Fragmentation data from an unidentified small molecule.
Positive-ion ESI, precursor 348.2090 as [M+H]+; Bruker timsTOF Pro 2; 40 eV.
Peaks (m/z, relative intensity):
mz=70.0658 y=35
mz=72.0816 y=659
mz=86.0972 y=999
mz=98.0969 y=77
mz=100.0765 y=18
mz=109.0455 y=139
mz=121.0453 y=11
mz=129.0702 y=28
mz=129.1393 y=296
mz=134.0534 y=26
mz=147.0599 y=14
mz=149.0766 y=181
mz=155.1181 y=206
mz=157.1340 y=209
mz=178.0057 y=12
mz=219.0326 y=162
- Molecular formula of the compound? C19H26FN3O2
- 2D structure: CCCN1CCCN(C(=O)NC2CC(c3ccccc3F)C2)CC1=O
